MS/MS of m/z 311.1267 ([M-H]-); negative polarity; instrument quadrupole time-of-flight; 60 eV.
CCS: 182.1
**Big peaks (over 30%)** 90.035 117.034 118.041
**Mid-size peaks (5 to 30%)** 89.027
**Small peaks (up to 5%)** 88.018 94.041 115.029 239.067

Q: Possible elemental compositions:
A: C13H25ClO6 (0.0 ppm), C15H16N6O2 (+1.6 ppm), C14H21ClN4O2 (-4.3 ppm); 42 CHNOPSFCl formulas within 10 ppm
Q: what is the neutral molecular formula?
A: C15H16N6O2
Q: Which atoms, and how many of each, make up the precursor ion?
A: C15H15N6O2-
Q: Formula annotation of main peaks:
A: 118.041 C6H4N3-; 90.035 C6H4N-; 89.027 C6H3N-
Q: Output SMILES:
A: O=C(Nc1cnn(CC2CCCO2)c1)c1ccc2[nH]nnc2c1
Q: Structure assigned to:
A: N-{1-[(oxolan-2-yl)methyl]-1H-pyrazol-4-yl}-1H-1,2,3-benzotriazole-5-carboxamide
